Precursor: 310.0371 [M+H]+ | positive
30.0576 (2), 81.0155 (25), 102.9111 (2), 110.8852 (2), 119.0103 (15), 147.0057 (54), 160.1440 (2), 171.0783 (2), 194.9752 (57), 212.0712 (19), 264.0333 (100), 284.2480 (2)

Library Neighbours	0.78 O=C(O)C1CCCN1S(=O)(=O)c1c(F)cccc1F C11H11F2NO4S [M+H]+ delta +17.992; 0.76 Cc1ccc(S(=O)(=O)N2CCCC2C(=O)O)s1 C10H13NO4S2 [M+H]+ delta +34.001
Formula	C11H10F3NO4S
Smiles	O=C(O)C1CCN(S(=O)(=O)c2ccc(F)c(F)c2F)C1
Instrument	Bruker timsTOF Pro 2
Collision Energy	stepped 20/40/60 eV
Ccs	153.2
